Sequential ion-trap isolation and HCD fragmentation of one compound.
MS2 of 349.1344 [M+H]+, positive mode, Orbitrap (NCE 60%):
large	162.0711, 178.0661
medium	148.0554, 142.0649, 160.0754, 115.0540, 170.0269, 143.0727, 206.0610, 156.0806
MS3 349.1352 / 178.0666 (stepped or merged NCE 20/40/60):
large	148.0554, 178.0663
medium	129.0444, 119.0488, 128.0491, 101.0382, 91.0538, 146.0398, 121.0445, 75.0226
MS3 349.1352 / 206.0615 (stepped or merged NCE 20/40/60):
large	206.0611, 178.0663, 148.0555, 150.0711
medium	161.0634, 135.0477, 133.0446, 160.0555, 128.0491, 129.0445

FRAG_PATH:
C21H18FN2O2+, minus C11H9NO gives C10H9FNO+
C21H18FN2O2+, minus C10H9N gives C11H9FNO2+
formula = C21H17FN2O2
smiles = c1cccc2nc(Cc3c(C)n(CC(=O)O)c4ccc(F)cc34)ccc12
